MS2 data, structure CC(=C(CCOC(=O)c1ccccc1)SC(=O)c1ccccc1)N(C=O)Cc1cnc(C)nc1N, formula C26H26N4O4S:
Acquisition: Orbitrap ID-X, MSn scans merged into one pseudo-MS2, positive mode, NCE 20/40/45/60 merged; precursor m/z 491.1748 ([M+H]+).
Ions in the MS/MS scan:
122.071	100	C6H8N3+
42.034	65	C2H4N+
81.045	62
95.049	59	C6H7O+
105.033	55	C7H5O+
51.023	50
54.034	22
220.079	17	C12H14NOS+
